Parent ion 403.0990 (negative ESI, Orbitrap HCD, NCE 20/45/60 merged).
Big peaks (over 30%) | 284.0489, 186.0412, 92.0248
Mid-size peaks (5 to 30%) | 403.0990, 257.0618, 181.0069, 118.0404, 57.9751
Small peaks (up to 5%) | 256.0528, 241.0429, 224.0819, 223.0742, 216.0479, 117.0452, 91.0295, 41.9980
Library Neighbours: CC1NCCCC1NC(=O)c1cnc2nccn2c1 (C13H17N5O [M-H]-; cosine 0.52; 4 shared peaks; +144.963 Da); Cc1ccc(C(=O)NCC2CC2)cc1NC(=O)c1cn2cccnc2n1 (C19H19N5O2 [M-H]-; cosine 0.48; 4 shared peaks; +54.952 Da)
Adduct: [M-H]-
Neutral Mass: 404.1055
Candidate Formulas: C20H16N6O2S (+1.8 ppm), C17H15ClF2N8 (-3.3 ppm), C14H18F2N6O4S (-3.8 ppm); 100 CHNOPSFCl formulas within 5 ppm
Formula: C20H16N6O2S
Fragments: 284.0489 C14H10N3O2S-; 118.0404 C6H4N3-; 41.9980 CNO-
Diagnostic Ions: 41.9980 = cyanate
Smiles: Cc1sc(NC(=O)c2nccn3ccnc23)nc1-c1ccc2c(c1)CCC(=O)N2
